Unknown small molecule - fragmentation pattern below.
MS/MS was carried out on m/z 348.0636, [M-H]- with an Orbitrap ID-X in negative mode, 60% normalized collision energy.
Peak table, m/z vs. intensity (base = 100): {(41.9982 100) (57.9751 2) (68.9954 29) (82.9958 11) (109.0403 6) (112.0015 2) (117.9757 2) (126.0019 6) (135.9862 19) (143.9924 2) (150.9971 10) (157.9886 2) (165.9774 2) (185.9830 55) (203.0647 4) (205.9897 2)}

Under [M-H]-, neutral M equals 348.0636 + 1.0073 = 349.0709 Da.
With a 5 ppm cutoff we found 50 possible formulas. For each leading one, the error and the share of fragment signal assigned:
C13H14F3N3O3S +0.2 ppm, 99%
C14H18F2NO3PS -1.2 ppm, 84%
C10H12F5N3O5 +3.3 ppm, 89%
C16H13F2N3O2S +3.5 ppm, 86%
Under C13H14F3N3O3S, m/z 126.0019 reads as C5H4NOS-; under C10H12F5N3O5 it has no valid formula.
The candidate C13H14F3N3O3S wins on explained fragment intensity; error +0.2 ppm, RDBE 7.
Subformula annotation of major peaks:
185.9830 C7H2F2NOS-, loss of C6H11FN2O2
135.9862 C6H2NOS-, loss of C7H11F3N2O2
82.9958 C4H3S-, loss of C9H10F3N3O3
68.9954 CF3-, loss of C12H13N3O3S
41.9982 CNO-, loss of C12H13F3N2O2S; cyanate
Proposed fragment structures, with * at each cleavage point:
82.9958 *c1cccs1
68.9954 *C(F)(F)F
Conclusion: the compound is CC(C)CN1C(=O)NC(NC(=O)c2cccs2)(C(F)(F)F)C1=O, formula C13H14F3N3O3S.
